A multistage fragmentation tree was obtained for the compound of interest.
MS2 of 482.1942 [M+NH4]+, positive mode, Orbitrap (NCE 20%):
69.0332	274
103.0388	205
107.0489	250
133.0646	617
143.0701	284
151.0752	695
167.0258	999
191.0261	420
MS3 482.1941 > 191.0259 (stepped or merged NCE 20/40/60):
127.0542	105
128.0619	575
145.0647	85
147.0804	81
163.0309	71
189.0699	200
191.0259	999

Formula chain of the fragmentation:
C24H33ClNO7+ -(C13H25NO6)-> C11H8ClO+
1. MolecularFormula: C24H29ClO7
2. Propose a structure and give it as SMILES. OCC1OC(c2ccc(Cl)c(Cc3ccc(OCCOC4CC4)cc3)c2)C(O)C(O)C1O
3. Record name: Bexagliflozin
